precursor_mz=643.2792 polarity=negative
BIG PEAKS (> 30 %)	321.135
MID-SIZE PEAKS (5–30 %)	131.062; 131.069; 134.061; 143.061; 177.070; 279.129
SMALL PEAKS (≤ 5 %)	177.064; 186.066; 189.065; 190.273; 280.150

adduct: [2M-H]-
formula: C18H18N4O2
smiles: CC(=O)Nc1ccc(C(=O)NCCc2nc3ccccc3[nH]2)cc1
name: N-[2-(1H-1,3-benzodiazol-2-yl)ethyl]-4-acetamidobenzamide
instrument: Bruker timsTOF Pro 2
collision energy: 60 eV
ccs: 251.0
